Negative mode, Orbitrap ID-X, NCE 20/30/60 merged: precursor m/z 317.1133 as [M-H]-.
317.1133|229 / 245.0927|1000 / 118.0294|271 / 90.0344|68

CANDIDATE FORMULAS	C11H19ClN6O3 (-0.4 ppm), C16H18N2O5 (-3.1 ppm), C9H23FN4O3S2 (+3.2 ppm), C12H14F4N6 (-3.2 ppm); 25 CHNOPSFCl formulas within 5 ppm
FORMULA	C16H18N2O5
FRAGMENTS	245.0927 C13H13N2O3-; 118.0294 C7H4NO-; 90.0344 C6H4N-
GROUPS	carboxylic acid, amide, pyridine, furan
SMILES	O=C(O)CCN(C(=O)c1nccc2occc12)C1CCOCC1
